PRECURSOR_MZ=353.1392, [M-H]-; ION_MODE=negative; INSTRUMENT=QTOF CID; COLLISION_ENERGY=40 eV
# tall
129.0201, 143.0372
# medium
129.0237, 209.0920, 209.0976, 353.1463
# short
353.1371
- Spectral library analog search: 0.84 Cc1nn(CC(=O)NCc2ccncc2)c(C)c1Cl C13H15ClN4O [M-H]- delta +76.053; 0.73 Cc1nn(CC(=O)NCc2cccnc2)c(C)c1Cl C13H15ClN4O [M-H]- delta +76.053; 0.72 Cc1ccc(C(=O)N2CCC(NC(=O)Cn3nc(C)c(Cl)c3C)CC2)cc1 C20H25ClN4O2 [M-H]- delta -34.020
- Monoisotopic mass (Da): 354.1459
- Which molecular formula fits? C16H23ClN4O3
- Assign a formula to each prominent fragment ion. 209.0920 C10H13N2O3-, 129.0237 C5H6ClN2-
- Identify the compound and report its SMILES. Cc1nn(CC(=O)NC2CCN(C3CCOCC3)C2=O)c(C)c1Cl
